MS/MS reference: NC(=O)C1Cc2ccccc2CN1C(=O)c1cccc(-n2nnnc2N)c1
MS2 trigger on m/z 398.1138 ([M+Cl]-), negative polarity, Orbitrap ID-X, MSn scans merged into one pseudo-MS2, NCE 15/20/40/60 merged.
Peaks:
# dominant [>30%]
116.038 319.120
# intermediate [5-30%]
117.046 142.041 276.114 302.093 362.137 [C18H16N7O2-] 398.114
